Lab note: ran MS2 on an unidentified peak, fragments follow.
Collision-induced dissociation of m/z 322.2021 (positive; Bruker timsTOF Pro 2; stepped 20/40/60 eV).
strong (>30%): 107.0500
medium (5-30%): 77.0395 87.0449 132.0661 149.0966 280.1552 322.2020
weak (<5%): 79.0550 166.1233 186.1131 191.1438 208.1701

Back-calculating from [M+H]+, 322.2021 - 1.0073 yields a neutral mass of 321.1948 Da.
A 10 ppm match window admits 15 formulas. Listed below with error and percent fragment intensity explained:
C18H27NO4 +2.5 ppm, 100%
C16H24FN5O -5.2 ppm, 74%
C18H28ClN3 -7.3 ppm, 73%
C16H24FN5O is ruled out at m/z 87.0449, a fragment that C18H27NO4 explains as C4H7O2+.
Going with C18H27NO4 here - most fragments fit it, +2.5 ppm off, RDBE 6.
Given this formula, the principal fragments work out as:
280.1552 C15H22NO4+, loss of propene (C3H6)
149.0966 C10H13O+, loss of C8H15NO3
132.0661 C5H10NO3+, loss of C13H18O
107.0500 C7H7O+, loss of C11H21NO3; hydroxybenzyl
87.0449 C4H7O2+, loss of C14H21NO2
77.0395 C6H5+, loss of C12H23NO4; phenyl
The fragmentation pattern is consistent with CC(CCc1ccc(OC(C)C)cc1)NC(=O)C1COCCO1, formula C18H27NO4.
